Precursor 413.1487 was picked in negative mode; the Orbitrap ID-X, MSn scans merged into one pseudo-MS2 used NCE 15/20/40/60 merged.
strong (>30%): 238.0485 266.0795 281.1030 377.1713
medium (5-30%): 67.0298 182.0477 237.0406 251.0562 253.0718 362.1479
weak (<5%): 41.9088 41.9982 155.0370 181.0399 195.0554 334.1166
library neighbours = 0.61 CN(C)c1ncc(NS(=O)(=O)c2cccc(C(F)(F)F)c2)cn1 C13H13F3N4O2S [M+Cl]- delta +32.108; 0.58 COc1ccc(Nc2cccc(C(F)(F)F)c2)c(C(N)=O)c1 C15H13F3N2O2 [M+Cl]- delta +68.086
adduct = [M+Cl]-
formula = C20H22N6O2
precursor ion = C20H22ClN6O2-
fragments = 377.1713 C20H21N6O2-, 362.1479 C19H18N6O2-, 281.1030 C15H13N4O2-, 251.0562 C13H7N4O2-, 67.0298 C3H3N2-
diagnostic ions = 41.9982 = cyanate
smiles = CCn1nccc1C(=O)Nc1cc(-c2cc3c(OC)cccc3n2CC)[nH]n1
